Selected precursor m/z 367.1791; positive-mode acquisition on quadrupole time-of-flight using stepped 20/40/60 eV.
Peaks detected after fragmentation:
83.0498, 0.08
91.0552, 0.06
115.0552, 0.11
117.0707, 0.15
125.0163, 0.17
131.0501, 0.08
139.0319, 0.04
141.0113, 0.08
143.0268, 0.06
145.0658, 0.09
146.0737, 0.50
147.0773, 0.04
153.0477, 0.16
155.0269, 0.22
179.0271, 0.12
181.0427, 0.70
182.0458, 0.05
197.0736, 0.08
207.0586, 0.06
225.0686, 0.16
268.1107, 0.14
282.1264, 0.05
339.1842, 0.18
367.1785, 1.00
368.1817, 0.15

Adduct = [M+H]+
Neutral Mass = 366.1710
Precursor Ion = C19H28ClN2O3+
Fragments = 339.1842 C18H28ClN2O2+, 181.0427 C10H10ClO+, 155.0269 C8H8ClO+
Neutral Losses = CO (carbon monoxide) to 339.1842
Diagnostic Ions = 125.0163 = chlorobenzyl
Formula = C19H27ClN2O3
Rdbe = 7
Groups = lactam; tertiary amine; benzene ring; aryl chloride
Smiles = CCN1CCCN(Cc2cc(Cl)ccc2OCC2CCCO2)CC1=O
